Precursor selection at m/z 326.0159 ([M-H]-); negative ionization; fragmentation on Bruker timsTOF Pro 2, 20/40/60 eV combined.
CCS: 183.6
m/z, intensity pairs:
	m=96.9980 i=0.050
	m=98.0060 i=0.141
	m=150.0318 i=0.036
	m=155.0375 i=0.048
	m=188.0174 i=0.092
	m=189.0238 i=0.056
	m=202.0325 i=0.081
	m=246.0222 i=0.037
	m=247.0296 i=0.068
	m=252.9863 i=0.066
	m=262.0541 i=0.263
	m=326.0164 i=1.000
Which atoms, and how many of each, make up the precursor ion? C13H12NO5S2-
Formula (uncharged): C13H13NO5S2
Name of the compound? methyl 2-methoxy-4-[(thiophen-3-yl)sulfamoyl]benzoate
Which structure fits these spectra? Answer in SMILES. COC(=O)c1ccc(S(=O)(=O)Nc2ccsc2)cc1OC
